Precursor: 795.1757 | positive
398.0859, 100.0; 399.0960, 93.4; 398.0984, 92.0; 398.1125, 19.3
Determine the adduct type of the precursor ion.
[2M+H]+
Assigned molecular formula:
C18H15N5O4S
Instrument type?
Bruker timsTOF Pro 2
Collision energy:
20 eV
Collision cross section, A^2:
243.5
